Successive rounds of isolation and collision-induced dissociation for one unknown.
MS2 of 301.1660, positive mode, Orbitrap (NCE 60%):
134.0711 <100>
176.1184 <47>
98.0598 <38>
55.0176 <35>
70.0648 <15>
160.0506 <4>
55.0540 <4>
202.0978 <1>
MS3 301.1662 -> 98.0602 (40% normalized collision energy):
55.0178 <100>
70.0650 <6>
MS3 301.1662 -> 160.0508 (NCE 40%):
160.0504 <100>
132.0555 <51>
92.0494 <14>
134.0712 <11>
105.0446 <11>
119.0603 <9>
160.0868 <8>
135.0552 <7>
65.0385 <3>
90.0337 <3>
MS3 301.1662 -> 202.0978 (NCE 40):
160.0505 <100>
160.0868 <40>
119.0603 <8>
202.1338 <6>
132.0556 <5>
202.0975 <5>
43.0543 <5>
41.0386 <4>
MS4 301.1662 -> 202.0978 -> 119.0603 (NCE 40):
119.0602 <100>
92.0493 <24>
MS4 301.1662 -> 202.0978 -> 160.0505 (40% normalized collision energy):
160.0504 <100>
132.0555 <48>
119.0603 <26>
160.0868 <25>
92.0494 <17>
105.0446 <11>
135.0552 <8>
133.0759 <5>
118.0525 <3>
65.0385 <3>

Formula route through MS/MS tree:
C16H21N4O2+ -(C11H13N3O)-> C5H8NO+
C16H21N4O2+ -(C8H15NO)-> C8H6N3O+
C16H21N4O2+ -(C5H9NO)-> C11H12N3O+ -(C4H5NO)-> C7H7N2+
C16H21N4O2+ -(C5H9NO)-> C11H12N3O+ -(C3H6)-> C8H6N3O+
Precursor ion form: [M+H]+. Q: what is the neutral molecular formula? C16H20N4O2. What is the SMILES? CCCn1c(NC(=O)C2CCCC(=O)N2)nc2ccccc21.
